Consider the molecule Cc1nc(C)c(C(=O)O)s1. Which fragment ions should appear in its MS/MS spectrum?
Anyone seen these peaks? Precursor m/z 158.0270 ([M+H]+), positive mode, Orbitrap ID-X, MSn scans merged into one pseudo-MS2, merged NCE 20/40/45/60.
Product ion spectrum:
| m/z | rel. int. |
|---|---|
| 44.9792 | 32 |
| 63.9974 | 17 |
| 73.0104 | 26 |
| 79.0209 | 42 |
| 80.0243 | 25 |
| 114.0371 | 33 |
| 158.0270 | 100 |
